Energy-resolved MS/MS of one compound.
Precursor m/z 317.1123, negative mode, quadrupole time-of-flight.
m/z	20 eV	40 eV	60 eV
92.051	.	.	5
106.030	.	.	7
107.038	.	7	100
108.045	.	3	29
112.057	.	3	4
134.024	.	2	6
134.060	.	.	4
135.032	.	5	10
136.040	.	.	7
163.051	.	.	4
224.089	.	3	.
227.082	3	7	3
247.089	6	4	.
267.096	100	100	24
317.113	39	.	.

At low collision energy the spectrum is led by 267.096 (C13H13F2N2O2-); at high energy, 107.038 (C6H5NO-) takes over.
Q: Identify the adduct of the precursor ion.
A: [M-H]-
Q: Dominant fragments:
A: 267.096 C13H13F2N2O2-, 108.045 C6H6NO-, 107.038 C6H5NO-
Q: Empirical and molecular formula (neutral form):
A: C14H17F3N2O3
Q: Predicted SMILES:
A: Cc1cc(=O)[nH]cc1C(=O)N1CCC(CO)(C(F)(F)F)CC1
